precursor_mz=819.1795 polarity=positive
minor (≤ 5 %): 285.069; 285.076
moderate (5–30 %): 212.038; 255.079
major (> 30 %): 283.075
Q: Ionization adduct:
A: [2M+H]+
Q: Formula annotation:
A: C18H20ClN3O4S
Q: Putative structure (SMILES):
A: CN(C)S(=O)(=O)c1cccc(C(=O)N(C)CC(=O)Nc2ccc(Cl)cc2)c1
Q: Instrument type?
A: Bruker timsTOF Pro 2
Q: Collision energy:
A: 40 eV
Q: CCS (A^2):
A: 279.3
